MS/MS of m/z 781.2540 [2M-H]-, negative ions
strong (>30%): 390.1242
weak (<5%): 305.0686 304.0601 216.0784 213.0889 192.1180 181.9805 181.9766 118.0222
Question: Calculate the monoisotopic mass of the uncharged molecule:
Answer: 391.1314
Question: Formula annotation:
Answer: C17H21N5O4S
Question: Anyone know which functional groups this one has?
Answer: sulfonamide, pyridine, pyrazole
Question: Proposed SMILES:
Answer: CCn1cc(C2OCCCC2NS(=O)(=O)c2cnc3onc(C)c3c2)cn1
Question: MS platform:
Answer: Bruker timsTOF Pro 2
Question: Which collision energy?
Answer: stepped 20/40/60 eV
Question: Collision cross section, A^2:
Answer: 258.4
